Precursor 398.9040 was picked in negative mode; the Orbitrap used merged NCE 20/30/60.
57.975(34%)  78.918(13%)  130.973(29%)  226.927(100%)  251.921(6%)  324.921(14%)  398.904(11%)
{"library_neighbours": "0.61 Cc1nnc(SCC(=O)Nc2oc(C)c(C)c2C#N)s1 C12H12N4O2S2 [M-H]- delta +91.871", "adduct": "[M-H]-", "formula": "C12H9BrN4OS3", "precursor_ion": "C12H8BrN4OS3-", "groups": "amide, thioether, benzene ring, thiazole, aryl bromide", "smiles": "Cc1nnc(SCC(=O)Nc2nc3ccc(Br)cc3s2)s1"}
